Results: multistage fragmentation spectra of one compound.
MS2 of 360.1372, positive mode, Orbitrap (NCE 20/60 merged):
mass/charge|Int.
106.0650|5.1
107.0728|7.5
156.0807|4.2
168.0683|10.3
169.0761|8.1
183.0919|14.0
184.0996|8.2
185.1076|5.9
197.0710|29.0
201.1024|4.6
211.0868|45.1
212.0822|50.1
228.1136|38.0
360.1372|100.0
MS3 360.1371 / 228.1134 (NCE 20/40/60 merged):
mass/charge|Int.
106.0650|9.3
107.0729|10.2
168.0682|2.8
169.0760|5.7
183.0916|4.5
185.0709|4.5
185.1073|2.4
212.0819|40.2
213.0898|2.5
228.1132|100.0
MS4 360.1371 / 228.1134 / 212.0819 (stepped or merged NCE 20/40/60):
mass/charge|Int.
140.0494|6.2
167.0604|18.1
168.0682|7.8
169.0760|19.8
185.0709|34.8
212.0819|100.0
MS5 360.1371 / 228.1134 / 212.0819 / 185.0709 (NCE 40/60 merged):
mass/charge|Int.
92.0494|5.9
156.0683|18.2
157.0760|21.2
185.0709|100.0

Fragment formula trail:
C18H22N3O3S+, minus C5H8O2S gives C13H14N3O+, minus CH4 gives C12H10N3O+, minus CHN gives C11H9N2O+
Adduct	[M+H]+
Formula	C18H21N3O3S
Smiles	CN(c1ccccc1)c1ccc(C(=O)NC2CCS(=O)(=O)CC2)cn1
